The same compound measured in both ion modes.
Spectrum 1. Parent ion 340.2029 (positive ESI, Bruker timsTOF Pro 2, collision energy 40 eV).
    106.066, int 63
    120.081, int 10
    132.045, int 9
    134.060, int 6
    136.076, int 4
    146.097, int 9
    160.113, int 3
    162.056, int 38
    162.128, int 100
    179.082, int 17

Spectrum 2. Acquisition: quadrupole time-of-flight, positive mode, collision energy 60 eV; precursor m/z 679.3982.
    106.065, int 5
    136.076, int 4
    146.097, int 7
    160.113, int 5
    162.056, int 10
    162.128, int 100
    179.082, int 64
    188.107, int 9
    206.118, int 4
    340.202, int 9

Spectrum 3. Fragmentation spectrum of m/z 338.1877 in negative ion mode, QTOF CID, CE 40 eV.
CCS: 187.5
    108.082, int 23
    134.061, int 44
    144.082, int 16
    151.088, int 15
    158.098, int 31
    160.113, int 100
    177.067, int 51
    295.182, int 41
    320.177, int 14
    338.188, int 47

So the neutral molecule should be 339.1956 from 340.2029 as [M+H]+, 339.1955 from 679.3982 as [2M+H]+, 339.1950 from 338.1877 as [M-H]-.
formula: C20H25N3O2
fragments: from the [M+H]+ precursor, 179.082 C9H11N2O2+, 162.128 C11H16N+, 162.056 C9H8NO2+, 120.081 C8H10N+, 106.066 C7H8N+
smiles: CCc1c(C(=O)N2CC(C(C)C)c3ccccc32)[nH]c(C)c1C(N)=O
